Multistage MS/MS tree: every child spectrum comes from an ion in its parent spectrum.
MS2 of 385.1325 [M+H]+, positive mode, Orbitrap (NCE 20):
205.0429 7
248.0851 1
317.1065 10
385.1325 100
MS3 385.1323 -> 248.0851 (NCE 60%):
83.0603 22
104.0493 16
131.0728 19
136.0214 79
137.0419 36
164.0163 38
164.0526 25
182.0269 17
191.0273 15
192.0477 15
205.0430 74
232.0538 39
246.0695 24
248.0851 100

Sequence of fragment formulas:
C19H21N4O3S+ -(C7H7NO2)-> C12H14N3OS+
MolecularFormula: C19H20N4O3S. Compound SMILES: Cn1c(N2CCN(C(=O)c3ccco3)CC2)nc2sc3c(c2c1=O)CCC3.
